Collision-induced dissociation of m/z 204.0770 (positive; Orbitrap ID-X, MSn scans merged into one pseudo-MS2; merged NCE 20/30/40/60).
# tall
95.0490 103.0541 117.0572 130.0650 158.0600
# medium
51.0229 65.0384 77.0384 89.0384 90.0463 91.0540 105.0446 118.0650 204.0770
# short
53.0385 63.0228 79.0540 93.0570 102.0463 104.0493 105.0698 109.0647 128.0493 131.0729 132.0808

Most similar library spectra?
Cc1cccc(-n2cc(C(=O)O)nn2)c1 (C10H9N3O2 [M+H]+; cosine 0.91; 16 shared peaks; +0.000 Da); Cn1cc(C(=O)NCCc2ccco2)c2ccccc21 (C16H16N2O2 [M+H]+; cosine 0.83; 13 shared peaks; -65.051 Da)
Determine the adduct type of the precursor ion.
[M+H]+
Neutral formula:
C10H9N3O2
Major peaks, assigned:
91.0540 C7H7+, 90.0463 C7H6+, 89.0384 C7H5+, 77.0384 C6H5+
Please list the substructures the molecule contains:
carboxylic acid, benzene ring
SMILES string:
Cc1ccc(-n2cc(C(=O)O)nn2)cc1
